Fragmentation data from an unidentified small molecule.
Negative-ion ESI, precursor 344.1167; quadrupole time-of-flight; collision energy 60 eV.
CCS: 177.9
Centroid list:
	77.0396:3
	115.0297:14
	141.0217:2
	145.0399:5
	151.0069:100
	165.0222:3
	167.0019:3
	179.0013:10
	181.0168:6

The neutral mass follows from [M-H]- as 344.1167 + 1.0073 = 345.1240 Da.
Q: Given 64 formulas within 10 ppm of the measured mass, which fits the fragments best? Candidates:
C17H20N3O3P -0.7 ppm, 100%
C16H16FN5O3 +0.7 ppm, 100%
C13H21Cl2N7 +1.2 ppm, 100%
C18H20ClN3O2 -1.2 ppm, 100%
C13H17F2N5O4 -2.6 ppm, 100%
The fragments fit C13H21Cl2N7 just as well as C18H20ClN3O2, but the true formula is C18H20ClN3O2 (-1.2 ppm, RDBE 10).
Proposed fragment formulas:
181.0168 C8H6ClN2O-, loss of C10H13NO
179.0013 C8H4ClN2O-, loss of C10H15NO
167.0019 C7H4ClN2O-, loss of C11H15NO
151.0069 C7H4ClN2-, loss of C11H15NO2
145.0399 C8H5N2O-, loss of C10H14ClNO
115.0297 C7H3N2-, loss of C11H16ClNO2
77.0396 C6H5-, loss of C12H14ClN3O2
Interpreted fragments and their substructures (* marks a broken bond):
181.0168 *Nc1cc(Cl)ccc1NC(C)=O
167.0019 *Nc1cc(Cl)ccc1NC(*)=O
151.0069 *CNc1cc(Cl)ccc1N*
145.0399 *Nc1cc(*)ccc1NC(C)=O
Hence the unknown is CC(=O)Nc1ccc(Cl)cc1NCC(=O)NC(C)c1ccccc1, corresponding to C18H20ClN3O2.
Positional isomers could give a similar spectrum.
